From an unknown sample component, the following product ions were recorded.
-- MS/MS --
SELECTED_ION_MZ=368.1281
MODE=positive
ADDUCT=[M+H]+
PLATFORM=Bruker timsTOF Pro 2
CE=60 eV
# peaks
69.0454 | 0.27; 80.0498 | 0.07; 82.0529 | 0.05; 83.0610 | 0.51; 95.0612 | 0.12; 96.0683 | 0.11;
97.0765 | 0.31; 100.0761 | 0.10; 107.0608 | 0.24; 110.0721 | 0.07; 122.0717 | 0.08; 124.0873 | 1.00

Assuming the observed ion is [M+H]+, M is 368.1281 - 1.0073 = 367.1208 Da.
Taking C16H21N3O5S from the 100 candidates at 10 ppm (+1.7 ppm error, RDBE 8).
Observed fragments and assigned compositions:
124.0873 C6H10N3+, loss of C10H12O5S
122.0717 C6H8N3+, loss of C10H14O5S
110.0721 C5H8N3+, loss of C11H14O5S
107.0608 C6H7N2+, loss of C10H15NO5S
97.0765 C5H9N2+, loss of C11H13NO5S
96.0683 C5H8N2+, loss of C11H14NO5S
95.0612 C5H7N2+, loss of C11H15NO5S
Structural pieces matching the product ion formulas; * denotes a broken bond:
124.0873 *Cn1nc(C)c(N*)c1C
122.0717 *Cn1nc(C)c(N*)c1C
110.0721 *Nc1c(C)nn(*)c1C
107.0608 *Cn1nc(C)c(*)c1C
The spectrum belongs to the C16H21N3O5S compound COCCn1nc(C)c(NS(=O)(=O)c2ccc(C(=O)O)cc2C)c1C.
